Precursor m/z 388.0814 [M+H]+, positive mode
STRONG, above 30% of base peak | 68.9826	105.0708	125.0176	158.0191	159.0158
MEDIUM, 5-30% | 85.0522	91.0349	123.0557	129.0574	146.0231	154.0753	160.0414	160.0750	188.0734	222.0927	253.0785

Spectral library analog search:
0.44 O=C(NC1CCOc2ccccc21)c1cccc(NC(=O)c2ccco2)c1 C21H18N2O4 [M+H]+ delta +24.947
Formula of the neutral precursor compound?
C17H16F3NO4S
Predicted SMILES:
O=S(=O)(c1ccccc1OC(F)(F)F)N1CCOCC1c1ccccc1
Instrument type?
Bruker timsTOF Pro 2
Energy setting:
60 eV
Collision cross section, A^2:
182.7
